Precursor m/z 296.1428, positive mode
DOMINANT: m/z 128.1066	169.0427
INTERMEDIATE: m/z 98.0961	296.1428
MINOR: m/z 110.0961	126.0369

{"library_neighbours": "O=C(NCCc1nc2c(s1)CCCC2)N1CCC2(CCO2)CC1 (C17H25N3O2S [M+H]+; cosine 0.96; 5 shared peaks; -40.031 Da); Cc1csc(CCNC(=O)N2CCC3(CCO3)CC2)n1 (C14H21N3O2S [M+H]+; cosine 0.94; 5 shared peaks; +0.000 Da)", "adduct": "[M+H]+", "candidate_formulas": "C14H21N3O2S (+0.3 ppm), C12H23FNO4P (+2.2 ppm), C9H22ClN7S (+3.2 ppm), C11H22FN3O3S (-3.6 ppm); 10 CHNOPSFCl formulas within 5 ppm", "formula": "C14H21N3O2S", "fragments": "169.0427 C7H9N2OS+; 128.1066 C7H14NO+; 110.0961 C7H12N+; 98.0961 C6H12N+", "rdbe": "6", "groups": "urea; piperidine; thiazole", "smiles": "CC(CNC(=O)N1CCC2(CCO2)CC1)c1nccs1", "instrument": "Orbitrap ID-X", "collision_energy": "NCE 20%"}
